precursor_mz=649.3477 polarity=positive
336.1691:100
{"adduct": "[2M+Na]+", "formula": "C18H23N3O2", "rdbe": "9", "smiles": "Cc1ccc2c(c1)OCCN2C(=O)c1cnn(C(C)(C)C)c1C", "instrument": "Bruker timsTOF Pro 2", "collision_energy": "40 eV", "ccs": "260.8"}
